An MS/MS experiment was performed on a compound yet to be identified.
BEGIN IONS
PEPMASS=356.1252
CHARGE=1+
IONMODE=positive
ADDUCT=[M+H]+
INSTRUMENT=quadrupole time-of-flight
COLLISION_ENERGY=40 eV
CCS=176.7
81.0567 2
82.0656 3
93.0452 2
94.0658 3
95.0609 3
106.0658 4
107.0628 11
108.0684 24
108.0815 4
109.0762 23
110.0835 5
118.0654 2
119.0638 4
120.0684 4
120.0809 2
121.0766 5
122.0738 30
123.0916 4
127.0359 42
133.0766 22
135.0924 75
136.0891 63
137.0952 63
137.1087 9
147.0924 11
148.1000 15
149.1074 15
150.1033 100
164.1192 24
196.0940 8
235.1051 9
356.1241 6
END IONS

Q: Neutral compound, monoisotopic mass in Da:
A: 355.1166
Q: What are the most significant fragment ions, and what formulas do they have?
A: 149.1074 C9H13N2+; 148.1000 C9H12N2+; 127.0359 C7H5F2+; 123.0916 C7H11N2+; 120.0684 C7H8N2+; 110.0835 C6H10N2+; 109.0762 C6H9N2+; 108.0684 C6H8N2+
Q: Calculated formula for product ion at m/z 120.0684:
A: C7H8N2+
Q: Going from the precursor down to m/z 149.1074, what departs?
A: C7H7F2NO2S
Q: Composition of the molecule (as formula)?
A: C16H19F2N3O2S
Q: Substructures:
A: sulfonamide, benzene ring, pyrazole, aryl fluoride
Q: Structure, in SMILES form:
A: CN(C1CCCc2c1cnn2C)S(=O)(=O)Cc1c(F)cccc1F
